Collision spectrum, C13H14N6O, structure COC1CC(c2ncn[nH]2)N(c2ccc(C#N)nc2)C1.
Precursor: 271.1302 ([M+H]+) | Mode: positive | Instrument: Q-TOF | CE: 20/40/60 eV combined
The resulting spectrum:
intense, >30% at m/z 170.072 [C10H8N3+]; 271.131 [C13H15N6O+].
moderate, 5-30% at m/z 104.037 [C6H4N2+]; 117.045 [C7H5N2+]; 120.056 [C6H6N3+]; 132.056 [C7H6N3+]; 143.059 [C9H7N2+]; 144.056 [C8H6N3+]; 176.082 [C9H10N3O+]; 202.098 [C11H12N3O+]; 239.103 [C12H11N6+].
faint, <5% at m/z 78.034 [C5H4N+]; 90.034 [C6H4N+]; 93.045 [C5H5N2+]; 96.056 [C4H6N3+]; 103.030 [C6H3N2+]; 105.045 [C6H5N2+]; 116.050; 142.051 [C9H6N2+]; 156.057 [C9H6N3+].
Ion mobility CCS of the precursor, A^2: 165.1
